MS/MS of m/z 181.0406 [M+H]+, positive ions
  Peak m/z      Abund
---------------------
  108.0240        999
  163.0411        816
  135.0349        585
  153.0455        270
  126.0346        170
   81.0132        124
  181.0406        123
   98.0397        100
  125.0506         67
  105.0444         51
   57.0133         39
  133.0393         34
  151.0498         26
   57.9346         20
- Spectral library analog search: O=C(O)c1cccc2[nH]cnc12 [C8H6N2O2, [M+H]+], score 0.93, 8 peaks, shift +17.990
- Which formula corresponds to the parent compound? C8H5FN2O2
- PRECURSOR_FORMULA: C8H6FN2O2+
- What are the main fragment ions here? 153.0455 C7H6FN2O+, 135.0349 C7H4FN2+, 133.0393 C7H5N2O+
- What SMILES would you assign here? O=C(O)c1cc(F)cc2[nH]cnc12
- Instrument: Orbitrap ID-X
- CE: NCE 60
